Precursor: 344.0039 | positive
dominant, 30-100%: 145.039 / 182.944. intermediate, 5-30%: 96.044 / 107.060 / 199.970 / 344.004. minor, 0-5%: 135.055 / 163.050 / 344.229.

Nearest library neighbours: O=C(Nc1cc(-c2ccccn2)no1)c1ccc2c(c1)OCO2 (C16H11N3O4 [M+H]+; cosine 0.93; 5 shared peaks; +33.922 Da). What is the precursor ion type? [M+H]+. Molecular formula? C15H10BrN3O2. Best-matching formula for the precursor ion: C15H11BrN3O2+. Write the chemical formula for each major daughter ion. 199.970 C7H7BrNO+, 182.944 C7H4BrO+, 145.039 C8H5N2O+. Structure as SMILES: O=C(Nc1cc(-c2ccccn2)no1)c1ccccc1Br. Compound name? 2-BROMO-N-[3-(PYRIDIN-2-YL)-1,2-OXAZOL-5-YL]BENZAMIDE. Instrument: Orbitrap ID-X. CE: NCE 30%.
